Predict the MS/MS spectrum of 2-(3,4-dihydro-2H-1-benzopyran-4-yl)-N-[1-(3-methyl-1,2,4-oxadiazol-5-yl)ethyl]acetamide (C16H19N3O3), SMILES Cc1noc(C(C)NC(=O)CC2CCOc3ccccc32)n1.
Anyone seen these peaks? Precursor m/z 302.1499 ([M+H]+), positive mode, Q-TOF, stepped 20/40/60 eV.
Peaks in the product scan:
133.0653 100 C9H9O+
105.0704 50 C8H9+
131.0496 25 C9H7O+
128.0823 13 C5H10N3O+
103.0544 7 C8H7+
77.0391 7 C6H5+
79.0548 7 C6H7+
302.1509 4 C16H20N3O3+
CCS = 162.8
